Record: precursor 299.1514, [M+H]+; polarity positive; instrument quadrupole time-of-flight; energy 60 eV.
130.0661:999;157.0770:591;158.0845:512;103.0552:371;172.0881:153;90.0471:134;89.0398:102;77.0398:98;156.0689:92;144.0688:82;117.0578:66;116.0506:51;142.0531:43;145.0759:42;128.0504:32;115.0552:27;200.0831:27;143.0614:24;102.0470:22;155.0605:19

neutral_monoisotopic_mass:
298.1430
Formula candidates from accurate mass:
C10H24Cl2N6 (+0.6 ppm), C16H18N4O2 (+3.8 ppm), C11H24FN2O4P (-5.5 ppm), C13H22ClF3N2 (+5.9 ppm), C8H22N6O4S (+6.0 ppm); 29 CHNOPSFCl formulas within 10 ppm
Chemical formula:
C16H18N4O2
Detected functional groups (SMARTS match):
amide; lactam; benzene ring; imidazole
Connectivity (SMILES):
O=C1CC(C(=O)NCc2ccc(-n3ccnc3)cc2)CCN1
